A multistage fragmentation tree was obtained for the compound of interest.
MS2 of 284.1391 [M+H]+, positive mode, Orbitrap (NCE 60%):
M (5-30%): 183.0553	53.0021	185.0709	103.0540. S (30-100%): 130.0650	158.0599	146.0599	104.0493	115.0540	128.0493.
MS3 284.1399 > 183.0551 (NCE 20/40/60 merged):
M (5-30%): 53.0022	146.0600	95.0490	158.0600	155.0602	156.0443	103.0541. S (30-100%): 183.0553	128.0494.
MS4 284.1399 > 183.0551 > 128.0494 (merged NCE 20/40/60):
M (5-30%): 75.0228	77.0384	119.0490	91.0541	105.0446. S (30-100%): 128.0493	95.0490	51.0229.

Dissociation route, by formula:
C16H18N3O2+ -(C5H11NO)-> C11H7N2O+ -(C2HNO)-> C9H6N+
{"formula": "C16H17N3O2", "smiles": "CC1CN(C(=O)c2cncnc2-c2ccccc2)CCO1"}
